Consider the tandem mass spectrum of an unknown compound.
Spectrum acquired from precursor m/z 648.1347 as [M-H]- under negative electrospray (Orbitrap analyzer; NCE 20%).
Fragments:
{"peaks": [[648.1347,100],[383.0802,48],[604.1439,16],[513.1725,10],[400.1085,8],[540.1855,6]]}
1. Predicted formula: C31H25F2N5O7S
2. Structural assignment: COc1ncc(-c2ccc3c(Nc4cc(Oc5cc(F)cc(F)c5)cc(C(=O)O)c4)c(S(=O)(=O)NC4CC4)cnc3c2)c(OC)n1
